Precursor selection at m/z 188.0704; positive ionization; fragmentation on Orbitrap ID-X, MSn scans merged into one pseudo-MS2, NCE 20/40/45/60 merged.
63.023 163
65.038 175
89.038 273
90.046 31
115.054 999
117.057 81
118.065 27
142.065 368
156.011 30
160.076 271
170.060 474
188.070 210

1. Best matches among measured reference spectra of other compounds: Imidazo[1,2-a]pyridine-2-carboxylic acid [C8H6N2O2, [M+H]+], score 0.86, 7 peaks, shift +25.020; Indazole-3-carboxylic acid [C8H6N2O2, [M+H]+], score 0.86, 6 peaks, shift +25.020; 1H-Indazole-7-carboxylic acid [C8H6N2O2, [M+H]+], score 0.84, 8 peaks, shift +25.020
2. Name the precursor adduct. [M+H]+
3. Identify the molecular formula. C11H9NO2
4. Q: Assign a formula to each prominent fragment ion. 170.060 C11H8NO+; 160.076 C10H10NO+; 142.065 C10H8N+
5. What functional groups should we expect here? carboxylic acid; benzene ring; pyridine
6. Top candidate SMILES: Cc1c(C(=O)O)cnc2ccccc12
7. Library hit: 4-methylquinoline-3-carboxylic acid
